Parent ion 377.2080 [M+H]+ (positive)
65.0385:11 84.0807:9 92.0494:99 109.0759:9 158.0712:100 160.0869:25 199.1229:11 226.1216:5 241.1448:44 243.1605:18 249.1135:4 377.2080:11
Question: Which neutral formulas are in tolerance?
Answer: C17H29FN2O6 (-0.6 ppm), C21H24N6O (-1.2 ppm), C12H30ClFN6O4 (+1.6 ppm), C19H33ClO5 (-2.5 ppm); 32 CHNOPSFCl formulas within 5 ppm
Question: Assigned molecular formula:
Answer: C21H24N6O
Question: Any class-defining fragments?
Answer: 84.0807 = tetrahydropyridinium (piperidine type)
Question: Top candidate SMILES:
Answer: Cc1cc(C)c2c(N3CCCCC3)nc(C(=O)NCc3cccnc3)nc2n1
Question: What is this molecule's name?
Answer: 5,7-DIMETHYL-4-(PIPERIDIN-1-YL)-N-[(PYRIDIN-3-YL)METHYL]PYRIDO[2,3-D]PYRIMIDINE-2-CARBOXAMIDE
Question: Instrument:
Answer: Orbitrap ID-X
Question: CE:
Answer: NCE 60%
